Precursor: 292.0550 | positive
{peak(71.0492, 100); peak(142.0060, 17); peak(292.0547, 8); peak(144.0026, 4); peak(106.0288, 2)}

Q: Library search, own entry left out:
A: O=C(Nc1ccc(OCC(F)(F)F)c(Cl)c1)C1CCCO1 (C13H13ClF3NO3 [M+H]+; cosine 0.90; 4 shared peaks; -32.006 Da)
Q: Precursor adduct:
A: [M+H]+
Q: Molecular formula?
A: C12H12ClF2NO3
Q: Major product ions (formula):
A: 71.0492 C4H7O+
Q: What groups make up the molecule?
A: amide, benzene ring, aryl chloride
Q: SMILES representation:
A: O=C(Nc1ccc(OC(F)F)c(Cl)c1)C1CCCO1
Q: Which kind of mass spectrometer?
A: Bruker timsTOF Pro 2
Q: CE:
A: stepped 20/40/60 eV
Q: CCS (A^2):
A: 163.1
